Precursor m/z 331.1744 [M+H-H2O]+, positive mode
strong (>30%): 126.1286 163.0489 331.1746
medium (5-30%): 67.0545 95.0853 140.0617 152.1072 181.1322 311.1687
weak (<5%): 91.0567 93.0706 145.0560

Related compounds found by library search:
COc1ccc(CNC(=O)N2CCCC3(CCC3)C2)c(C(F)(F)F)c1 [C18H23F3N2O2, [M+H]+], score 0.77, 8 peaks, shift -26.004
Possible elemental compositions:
C15H23F3N4O2 (+1.1 ppm), C12H25ClN8O2 (-3.5 ppm), C10H24N10O2S (-7.9 ppm), C11H19F3N10 (+8.8 ppm), C18H20N8 (-9.8 ppm); 43 CHNOPSFCl formulas within 10 ppm
Best-fit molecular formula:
C15H23F3N4O2
Compound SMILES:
CN(CC1CCCCC1O)C(=O)NCc1cn(C)nc1C(F)(F)F
Instrument:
Bruker timsTOF Pro 2
Which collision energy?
stepped 20/40/60 eV
Collision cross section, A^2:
172.0
